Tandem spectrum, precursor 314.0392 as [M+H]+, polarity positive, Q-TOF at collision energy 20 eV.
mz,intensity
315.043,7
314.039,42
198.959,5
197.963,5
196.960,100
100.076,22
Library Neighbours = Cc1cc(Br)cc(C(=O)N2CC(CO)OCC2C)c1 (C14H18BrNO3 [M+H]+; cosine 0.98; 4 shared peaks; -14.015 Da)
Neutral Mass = 313.0314
Formula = C13H16BrNO3
Fragments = 196.960 C8H6BrO+; 100.076 C5H10NO+
Rdbe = 6
Smiles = Cc1ccc(Br)c(C(=O)N2CC(O)CC2CO)c1
